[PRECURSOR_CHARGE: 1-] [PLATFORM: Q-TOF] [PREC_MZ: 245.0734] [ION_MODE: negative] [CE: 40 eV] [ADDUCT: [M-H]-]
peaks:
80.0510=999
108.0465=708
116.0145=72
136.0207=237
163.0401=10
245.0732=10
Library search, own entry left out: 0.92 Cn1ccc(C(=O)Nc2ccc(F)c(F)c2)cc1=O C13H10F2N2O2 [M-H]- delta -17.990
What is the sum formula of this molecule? C13H11FN2O2
Major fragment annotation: 136.0207 C7H3FNO-; 116.0145 C7H2NO-; 80.0510 C5H6N-
Assigned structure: Cn1ccc(C(=O)Nc2ccc(F)cc2)cc1=O
